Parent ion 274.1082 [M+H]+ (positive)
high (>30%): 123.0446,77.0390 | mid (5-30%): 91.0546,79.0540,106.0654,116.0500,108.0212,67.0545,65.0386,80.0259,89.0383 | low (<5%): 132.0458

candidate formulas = C8H21ClN3O3P (+0.1 ppm), C15H15NO4 (+3.0 ppm), C10H15F4NO3 (+7.8 ppm); 24 CHNOPSFCl formulas within 10 ppm
formula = C15H15NO4
precursor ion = C15H16NO4+
diagnostic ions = 77.0390 = phenyl
groups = carboxylic acid; amide; benzene ring; furan
smiles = CCc1ccc(C(=O)N(C)c2ccccc2C(=O)O)o1
instrument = Bruker timsTOF Pro 2
collision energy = 60 eV
ccs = 157.6
